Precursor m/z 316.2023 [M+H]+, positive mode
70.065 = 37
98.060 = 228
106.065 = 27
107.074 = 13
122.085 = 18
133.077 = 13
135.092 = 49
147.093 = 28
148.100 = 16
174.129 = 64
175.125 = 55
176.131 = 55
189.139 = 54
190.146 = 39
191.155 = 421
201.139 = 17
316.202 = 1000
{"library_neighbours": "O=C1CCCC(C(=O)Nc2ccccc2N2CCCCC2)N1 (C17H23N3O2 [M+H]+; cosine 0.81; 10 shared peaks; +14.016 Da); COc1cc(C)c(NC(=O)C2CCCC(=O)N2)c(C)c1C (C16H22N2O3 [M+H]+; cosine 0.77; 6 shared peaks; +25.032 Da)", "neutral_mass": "315.1947", "formula": "C18H25N3O2", "smiles": "Cc1ccc(N2CCCCC2)cc1NC(=O)C1CCCC(=O)N1", "name": "(2R)-N-[2-methyl-5-(piperidin-1-yl)phenyl]-6-oxopiperidine-2-carboxamide", "instrument": "Bruker timsTOF Pro 2", "collision_energy": "20/40/60 eV combined", "ccs": "182.3"}
